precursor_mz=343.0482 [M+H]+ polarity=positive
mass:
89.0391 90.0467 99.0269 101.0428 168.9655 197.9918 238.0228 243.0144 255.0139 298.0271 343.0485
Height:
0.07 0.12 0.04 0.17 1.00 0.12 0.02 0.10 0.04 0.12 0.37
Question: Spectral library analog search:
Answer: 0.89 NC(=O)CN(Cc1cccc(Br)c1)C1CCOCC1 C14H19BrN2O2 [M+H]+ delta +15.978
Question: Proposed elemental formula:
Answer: C14H19BrN2OS
Question: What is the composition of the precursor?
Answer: C14H20BrN2OS+
Question: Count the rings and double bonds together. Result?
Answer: 6
Question: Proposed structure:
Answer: C(N)(=O)CN(Cc1cccc(Br)c1)C1CCSCC1
Question: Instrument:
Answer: Bruker timsTOF Pro 2
Question: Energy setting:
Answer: 20/40/60 eV combined
Question: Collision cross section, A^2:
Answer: 172.3
